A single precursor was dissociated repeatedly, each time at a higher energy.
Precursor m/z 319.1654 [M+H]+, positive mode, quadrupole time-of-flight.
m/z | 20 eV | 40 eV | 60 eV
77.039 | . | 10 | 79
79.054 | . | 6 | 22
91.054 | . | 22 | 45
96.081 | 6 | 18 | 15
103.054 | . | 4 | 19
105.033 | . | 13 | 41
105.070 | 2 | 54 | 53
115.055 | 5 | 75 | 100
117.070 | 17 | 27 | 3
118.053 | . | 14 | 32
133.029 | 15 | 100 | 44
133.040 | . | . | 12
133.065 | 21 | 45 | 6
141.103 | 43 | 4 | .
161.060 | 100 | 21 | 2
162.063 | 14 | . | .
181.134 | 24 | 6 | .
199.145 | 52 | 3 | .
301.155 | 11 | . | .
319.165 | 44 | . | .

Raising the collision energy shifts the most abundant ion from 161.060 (C10H9O2+) to 115.055 (C9H7+).
- Assigned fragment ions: 301.155 C17H21N2O3+, 161.060 C10H9O2+, 141.103 C7H13N2O+, 133.065 C9H9O+, 133.040 C7H5N2O+, 133.029 C8H5O2+, 117.070 C9H9+, 115.055 C9H7+
- Which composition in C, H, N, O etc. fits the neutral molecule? C17H22N2O4
- Enter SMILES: C1CCN(C(=O)c2ccccc2OC2CC2)CC1(O)CC(N)=O
